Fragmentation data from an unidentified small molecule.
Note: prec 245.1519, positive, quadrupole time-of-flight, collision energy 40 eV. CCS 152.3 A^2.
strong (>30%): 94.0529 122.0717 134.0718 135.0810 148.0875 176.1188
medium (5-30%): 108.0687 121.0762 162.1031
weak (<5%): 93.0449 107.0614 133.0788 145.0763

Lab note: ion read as [M+H]+, so M = 245.1519 - 1.0073 = 244.1446 Da.
There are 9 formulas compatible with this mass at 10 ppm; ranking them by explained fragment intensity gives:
C12H16N6 +4.0 ppm, 89%
C9H17FN6O -0.7 ppm, 73%
C9H20N6S -9.8 ppm, 49%
C6H18F2N6O2 -5.4 ppm, 34%
Going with C12H16N6 here - most fragments fit it, +4.0 ppm off, RDBE 8.
Fragment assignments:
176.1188 C10H14N3+, loss of C2H3N3
135.0810 C7H9N3+, loss of C5H8N3
134.0718 C7H8N3+, loss of C5H9N3
122.0717 C6H8N3+, loss of C6H9N3
94.0529 C5H6N2+, loss of C7H11N4
Fragment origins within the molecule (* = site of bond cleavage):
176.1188 *C1CCN(c2cc(C)ncn2)CC1
94.0529 *c1cc(C)ncn1
Everything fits N1(c2cc(C)ncn2)CCC(n2ccnn2)CC1, a C12H16N6 molecule.
